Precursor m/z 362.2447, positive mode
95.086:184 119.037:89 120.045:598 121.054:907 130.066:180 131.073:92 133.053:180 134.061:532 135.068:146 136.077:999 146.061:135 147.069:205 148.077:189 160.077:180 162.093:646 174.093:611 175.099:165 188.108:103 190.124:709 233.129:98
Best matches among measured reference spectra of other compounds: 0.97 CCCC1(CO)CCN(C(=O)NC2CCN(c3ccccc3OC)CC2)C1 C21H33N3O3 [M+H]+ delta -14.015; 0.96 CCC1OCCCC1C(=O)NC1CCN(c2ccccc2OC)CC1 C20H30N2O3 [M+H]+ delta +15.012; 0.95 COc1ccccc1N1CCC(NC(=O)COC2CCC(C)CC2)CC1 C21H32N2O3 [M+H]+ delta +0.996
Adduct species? [M+H]+
Formulas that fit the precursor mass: C18H36NO4P (-2.1 ppm), C20H31N3O3 (+2.4 ppm), C15H29F2N7O (-7.6 ppm), C17H33ClFN5 (-9.5 ppm); 21 CHNOPSFCl formulas within 10 ppm
Proposed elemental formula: C20H31N3O3
Degree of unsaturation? 7
Annotation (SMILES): COc1ccccc1N1CCC(NC(=O)NCC2CCCC(O)C2)CC1
Which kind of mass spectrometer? Bruker timsTOF Pro 2
CE: 60 eV
Collision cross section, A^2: 191.3
